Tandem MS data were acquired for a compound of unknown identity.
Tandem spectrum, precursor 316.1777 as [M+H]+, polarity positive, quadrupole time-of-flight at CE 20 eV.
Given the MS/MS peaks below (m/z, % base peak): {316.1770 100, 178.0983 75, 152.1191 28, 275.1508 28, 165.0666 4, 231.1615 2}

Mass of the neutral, [M+H]+ basis: 316.1777 - 1.0073 = 315.1704 Da
Mass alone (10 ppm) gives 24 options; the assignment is C16H21N5O2, error +2.9 ppm, RDBE 9.
Product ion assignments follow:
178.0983 C9H12N3O+, loss of C7H10N2O
165.0666 C8H9N2O2+, loss of C8H13N3
152.1191 C8H14N3+, loss of C8H8N2O2
Suggested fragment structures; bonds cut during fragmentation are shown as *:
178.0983 *C(=O)Nc1ccc(C(C)(C)C)nn1
165.0666 *C(=O)Nc1c(C)noc1C1CC1
152.1191 *Nc1ccc(C(C)(C)C)nn1
Our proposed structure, Cc1noc(C2CC2)c1NC(=O)Nc1ccc(C(C)(C)C)nn1, matches the formula C16H21N5O2.
